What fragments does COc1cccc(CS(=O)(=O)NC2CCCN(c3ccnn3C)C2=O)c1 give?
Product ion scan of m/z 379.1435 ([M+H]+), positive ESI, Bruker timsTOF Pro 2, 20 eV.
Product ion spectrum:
strong (>30%): 121.0656 315.1827 379.1440
medium (5-30%): 270.1612 297.1713
weak (<5%): 150.1035 207.1248 218.1303 287.1874 298.1653
CCS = 187.3
